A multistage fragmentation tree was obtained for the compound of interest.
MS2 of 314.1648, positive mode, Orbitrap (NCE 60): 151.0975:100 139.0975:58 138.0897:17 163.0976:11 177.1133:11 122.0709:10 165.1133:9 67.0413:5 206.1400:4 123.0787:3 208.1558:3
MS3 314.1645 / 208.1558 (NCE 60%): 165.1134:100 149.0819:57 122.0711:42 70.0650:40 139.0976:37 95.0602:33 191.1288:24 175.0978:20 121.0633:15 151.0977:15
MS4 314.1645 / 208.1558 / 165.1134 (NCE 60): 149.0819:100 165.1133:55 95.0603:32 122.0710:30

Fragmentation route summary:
C13H24N5O2S+, minus C3H6O2S gives C10H18N5+, minus C2H5N gives C8H13N4+
1. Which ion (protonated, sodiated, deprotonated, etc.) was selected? [M+H]+
2. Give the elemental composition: C13H23N5O2S
3. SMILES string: CCCS(=O)(=O)N1CCN(c2cc(N(C)C)cnn2)CC1
